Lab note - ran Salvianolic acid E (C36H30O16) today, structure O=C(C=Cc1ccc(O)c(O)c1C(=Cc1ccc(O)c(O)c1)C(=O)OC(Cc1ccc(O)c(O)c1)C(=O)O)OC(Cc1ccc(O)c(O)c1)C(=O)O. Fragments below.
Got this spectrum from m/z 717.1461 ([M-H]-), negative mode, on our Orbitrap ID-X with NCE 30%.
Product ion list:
185.023 4 C11H5O3-
197.044 3 C9H9O5-
279.029 3
295.060 13 C17H11O5-
321.039 100 C18H9O6-
339.050 29 C18H11O7-
519.092 3 C27H19O11-
